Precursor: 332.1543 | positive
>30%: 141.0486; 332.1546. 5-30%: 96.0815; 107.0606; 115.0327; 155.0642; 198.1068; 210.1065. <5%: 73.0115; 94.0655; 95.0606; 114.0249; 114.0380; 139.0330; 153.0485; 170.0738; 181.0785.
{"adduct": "[M+H]+", "candidate_formulas": "C16H21N5OS (+1.0 ppm), C12H24ClF2N3O3 (-1.2 ppm), C17H22N3O2P (+6.2 ppm); 43 CHNOPSFCl formulas within 10 ppm", "formula": "C16H21N5OS", "fragments": "210.1065 C10H16N3S+; 198.1068 C9H16N3S+; 155.0642 C7H11N2S+; 141.0486 C6H9N2S+; 96.0815 C6H10N+", "smiles": "c1(NC(=O)CN2CCN(c3nc(C)cs3)C(C)C2)cccnc1", "instrument": "Bruker timsTOF Pro 2", "collision_energy": "stepped 20/40/60 eV", "ccs": "180.1"}
